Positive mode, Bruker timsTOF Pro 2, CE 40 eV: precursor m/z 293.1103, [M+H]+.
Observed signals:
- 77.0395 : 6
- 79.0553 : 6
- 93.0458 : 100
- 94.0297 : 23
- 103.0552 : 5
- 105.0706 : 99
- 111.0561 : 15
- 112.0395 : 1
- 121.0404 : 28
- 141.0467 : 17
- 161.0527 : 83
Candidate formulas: C15H14F2N2O2 (+2.4 ppm), C15H17FN2OS (-5.3 ppm), C14H16N2O5 (-9.9 ppm); 37 CHNOPSFCl formulas within 10 ppm. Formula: C15H14F2N2O2. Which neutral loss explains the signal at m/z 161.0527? C9H8O. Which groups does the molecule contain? amide, benzene ring, pyridine. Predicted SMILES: Cc1ccc(CC(=O)Nc2ncccc2OC(F)F)cc1.
